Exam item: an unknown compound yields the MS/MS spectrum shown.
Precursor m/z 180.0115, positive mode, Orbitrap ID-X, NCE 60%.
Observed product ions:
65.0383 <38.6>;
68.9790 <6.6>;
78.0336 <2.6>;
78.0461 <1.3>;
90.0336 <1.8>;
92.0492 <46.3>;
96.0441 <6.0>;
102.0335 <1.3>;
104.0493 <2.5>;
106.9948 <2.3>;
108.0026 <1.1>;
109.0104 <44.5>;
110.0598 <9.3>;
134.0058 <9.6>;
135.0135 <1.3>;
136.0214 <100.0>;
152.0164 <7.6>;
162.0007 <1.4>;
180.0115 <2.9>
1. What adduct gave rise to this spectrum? [M+H]+
2. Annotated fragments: 152.0164 C7H6NOS+, 136.0214 C7H6NS+, 134.0058 C7H4NS+
3. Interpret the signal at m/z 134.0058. C7H4NS+
4. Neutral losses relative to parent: CO (carbon monoxide) to 152.0164, CO2 (carbon dioxide) to 136.0214, CH2O2 (formic acid (or H2O + CO)) to 134.0058
5. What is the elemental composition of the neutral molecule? C8H5NO2S
6. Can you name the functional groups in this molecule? carboxylic acid; pyridine; thiophene
7. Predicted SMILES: c1c(C(=O)O)sc2ncccc12
